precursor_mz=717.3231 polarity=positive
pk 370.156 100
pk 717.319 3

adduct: [2M+Na]+
formula: C18H25N3O2S
instrument: Bruker timsTOF Pro 2
collision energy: 20 eV
ccs: 273.3
